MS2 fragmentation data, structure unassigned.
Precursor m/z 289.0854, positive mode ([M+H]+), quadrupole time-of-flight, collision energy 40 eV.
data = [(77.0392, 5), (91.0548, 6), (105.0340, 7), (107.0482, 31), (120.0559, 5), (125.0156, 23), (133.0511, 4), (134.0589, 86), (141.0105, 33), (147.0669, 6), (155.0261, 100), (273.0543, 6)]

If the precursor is [M+H]+, then M = 289.0854 - 1.0073 = 288.0781 Da.
Of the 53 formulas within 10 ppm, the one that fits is C14H13ClN4O (+1.2 ppm, RDBE 10).
How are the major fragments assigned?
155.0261 C8H8ClO+, loss of C6H6N4
141.0105 C7H6ClO+, loss of C7H8N4
134.0589 C8H8NO+, loss of C6H6ClN3
125.0156 C7H6Cl+, loss of C7H8N4O; chlorobenzyl
107.0482 C7H7O+, loss of C7H7ClN4
105.0340 C7H5O+, loss of C7H9ClN4
91.0548 C7H7+, loss of C7H7ClN4O; benzyl/tropylium
ID: c1nc2[nH]ncc2cc1NCc1ccc(Cl)c(OC)c1  FORMULA: C14H13ClN4O
